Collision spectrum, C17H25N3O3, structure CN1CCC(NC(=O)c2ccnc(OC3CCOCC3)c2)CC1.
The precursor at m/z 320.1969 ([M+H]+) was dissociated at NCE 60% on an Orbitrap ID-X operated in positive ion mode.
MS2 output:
236.1399 [4](C12H18N3O2+) 205.0974 [7](C11H13N2O2+)
177.0659 [6](C9H9N2O2+) 173.1080 [9](C11H13N2+)
122.0234 [16](C6H4NO2+) 98.0962 [100](C6H12N+)
96.0806 [6](C6H10N+) 70.0649 [33](C4H8N+)
67.0541 [3](C5H7+) 55.0541 [27](C4H7+)
44.0494 [9](C2H6N+) 42.0337 [3](C2H4N+)
